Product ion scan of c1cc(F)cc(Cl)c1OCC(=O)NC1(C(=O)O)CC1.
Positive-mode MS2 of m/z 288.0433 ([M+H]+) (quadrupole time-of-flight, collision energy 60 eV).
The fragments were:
strong (>30%): 108.9850 128.9910 [C6H3ClF+]
medium (5-30%): 74.0158 77.0419 95.0291 [C6H4F+] 96.0394 97.0537 [C5H7NO+] 111.0252 [C6H4FO+] 131.0046 [C6H5ClF+] 149.0404 162.0486 167.0077
Ion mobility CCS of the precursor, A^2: 159.5
